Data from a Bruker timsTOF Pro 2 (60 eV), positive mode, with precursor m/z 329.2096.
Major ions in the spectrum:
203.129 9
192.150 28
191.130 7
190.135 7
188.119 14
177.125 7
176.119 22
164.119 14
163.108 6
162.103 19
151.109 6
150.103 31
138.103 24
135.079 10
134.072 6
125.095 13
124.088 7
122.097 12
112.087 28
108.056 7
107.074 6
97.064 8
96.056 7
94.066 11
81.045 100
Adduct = [M+H]+
Formula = C17H24N6O
Smiles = CC(C)c1n[nH]c(C2CN(C(=O)Cn3cccn3)CC2C2CC2)n1
